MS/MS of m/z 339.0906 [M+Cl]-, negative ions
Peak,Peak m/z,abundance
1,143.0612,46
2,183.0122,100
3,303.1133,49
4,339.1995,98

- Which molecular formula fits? C19H16N2O2
- What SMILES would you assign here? O=C(Nc1cnc2ccccc2c1)C1CCOc2ccccc21
- Instrument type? Orbitrap ID-X
- Energy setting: stepped or merged NCE 20/45/60
